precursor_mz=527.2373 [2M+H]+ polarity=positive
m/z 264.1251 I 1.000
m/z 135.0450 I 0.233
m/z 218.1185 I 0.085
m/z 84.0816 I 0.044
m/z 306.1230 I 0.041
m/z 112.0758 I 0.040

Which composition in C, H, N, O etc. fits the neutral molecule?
C14H17NO4
Which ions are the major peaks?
264.1251 C14H18NO4+; 218.1185 C13H16NO2+; 135.0450 C8H7O2+; 112.0758 C6H10NO+; 84.0816 C5H10N+
Give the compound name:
1-(3-methoxybenzoyl)-3-methylpyrrolidine-3-carboxylic acid
Assigned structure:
COc1cccc(C(=O)N2CCC(C)(C(=O)O)C2)c1
Instrument:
Bruker timsTOF Pro 2
Collision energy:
40 eV
CCS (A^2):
225.3
